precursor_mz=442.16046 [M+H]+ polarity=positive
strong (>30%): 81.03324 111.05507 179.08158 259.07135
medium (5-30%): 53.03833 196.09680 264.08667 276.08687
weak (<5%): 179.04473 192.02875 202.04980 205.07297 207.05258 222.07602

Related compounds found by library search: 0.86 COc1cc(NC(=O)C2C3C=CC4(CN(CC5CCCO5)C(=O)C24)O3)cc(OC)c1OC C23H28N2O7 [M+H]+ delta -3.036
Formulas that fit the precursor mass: C22H23N3O7 (-0.9 ppm), C23H24FN3O3S (+2.1 ppm), C16H28ClN3O9 (+4.0 ppm); 104 CHNOPSFCl formulas within 5 ppm
Empirical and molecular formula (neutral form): C22H23N3O7
Proposed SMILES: COc1cc(NC(=O)C2C3C=CC4(CN(c5cc(C)on5)C(=O)C24)O3)cc(OC)c1OC
Instrument: Orbitrap ID-X
Which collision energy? merged NCE 15/20/60
